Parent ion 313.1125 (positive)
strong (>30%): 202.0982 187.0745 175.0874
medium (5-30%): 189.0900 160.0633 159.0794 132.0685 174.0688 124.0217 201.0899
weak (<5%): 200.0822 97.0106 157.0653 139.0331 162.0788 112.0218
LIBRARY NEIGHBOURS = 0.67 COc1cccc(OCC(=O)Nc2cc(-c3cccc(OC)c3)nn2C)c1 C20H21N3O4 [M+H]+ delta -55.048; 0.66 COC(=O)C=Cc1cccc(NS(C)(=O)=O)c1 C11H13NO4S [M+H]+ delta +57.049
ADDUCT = [M+H]+
CANDIDATE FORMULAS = C16H16N4OS (+2.4 ppm), C8H17F5N4OS (+2.9 ppm), C13H22F2O2S2 (+7.4 ppm), C10H18ClF5N2O (+7.8 ppm), C13H26ClO2PS (-8.8 ppm); 51 CHNOPSFCl formulas within 10 ppm
FORMULA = C16H16N4OS
FRAGMENTS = 202.0982 C11H12N3O+, 201.0899 C11H11N3O+, 189.0900 C10H11N3O+, 187.0745 C10H9N3O+, 175.0874 C10H11N2O+, 160.0633 C9H8N2O+, 132.0685 C8H8N2+, 124.0217 C6H6NS+
GROUPS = methoxy, benzene ring, thiazole
SMILES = C1CN(c2nc3ccc(OC)cc3nc2C)Cc2scnc21
INSTRUMENT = Bruker timsTOF Pro 2
COLLISION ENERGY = 40 eV
CCS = 174.4
